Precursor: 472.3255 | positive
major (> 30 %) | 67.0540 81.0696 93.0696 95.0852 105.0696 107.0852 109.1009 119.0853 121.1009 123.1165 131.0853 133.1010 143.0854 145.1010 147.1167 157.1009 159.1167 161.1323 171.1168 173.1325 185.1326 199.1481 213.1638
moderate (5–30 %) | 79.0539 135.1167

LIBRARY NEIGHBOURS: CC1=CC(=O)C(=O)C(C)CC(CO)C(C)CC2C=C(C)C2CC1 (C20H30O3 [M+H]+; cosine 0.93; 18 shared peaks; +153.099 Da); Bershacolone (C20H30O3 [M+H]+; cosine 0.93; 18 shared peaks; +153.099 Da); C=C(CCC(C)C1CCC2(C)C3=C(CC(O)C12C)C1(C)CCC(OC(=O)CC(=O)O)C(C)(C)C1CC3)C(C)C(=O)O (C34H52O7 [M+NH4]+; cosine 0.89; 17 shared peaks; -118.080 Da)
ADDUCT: [M+NH4]+
FORMULA: C25H42O7
FRAGMENTS: 161.1323 C12H17+; 147.1167 C11H15+; 119.0853 C9H11+; 109.1009 C8H13+; 107.0852 C8H11+; 105.0696 C8H9+; 95.0852 C7H11+; 81.0696 C6H9+
CLASS: Diterpenoids
SMILES: C=C1C(OC2OCC(O)C(O)C2O)CC2C(C)(C)C(O)CCC2(C)C1CCC(C)=CCO
INSTRUMENT: Orbitrap ID-X
COLLISION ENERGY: NCE 60
